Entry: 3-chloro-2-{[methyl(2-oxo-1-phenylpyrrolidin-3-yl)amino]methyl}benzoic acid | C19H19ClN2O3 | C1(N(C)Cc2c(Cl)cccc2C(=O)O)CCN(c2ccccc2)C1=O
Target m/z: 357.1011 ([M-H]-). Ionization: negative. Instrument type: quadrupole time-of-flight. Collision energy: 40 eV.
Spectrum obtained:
mass/charge	Relative	Annotation
92.0510	7	C6H6N-
125.0163	100	C7H6Cl-
132.0808	3	C9H10N-
157.0540	6
160.0771	3	C10H10NO-
169.0534	11
178.0051	2	C9H5ClNO-
262.1117	31	C17H14N2O-
CCS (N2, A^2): 184.7
